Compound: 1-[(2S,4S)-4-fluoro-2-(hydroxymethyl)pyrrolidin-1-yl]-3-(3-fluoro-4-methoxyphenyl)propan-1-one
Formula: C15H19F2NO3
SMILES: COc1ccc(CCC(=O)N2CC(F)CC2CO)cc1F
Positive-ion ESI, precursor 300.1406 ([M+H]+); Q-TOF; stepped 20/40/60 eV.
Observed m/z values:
* x=77.0391 y=54 (C6H5+)
* x=80.0499 y=26 (C5H6N+)
* x=82.0659 y=137 (C5H8N+)
* x=96.0372 y=32 (C6H5F+)
* x=102.0718 y=465 (C5H9FN+)
* x=105.0337 y=50 (C7H5O+)
* x=109.0454 y=30 (C7H6F+)
* x=120.0824 y=938 (C5H11FNO+)
* x=139.0561 y=999
* x=153.0719 y=33
* x=282.1306 y=42 (C15H18F2NO2+)
* x=300.1417 y=456 (C15H20F2NO3+)
CCS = 160.9
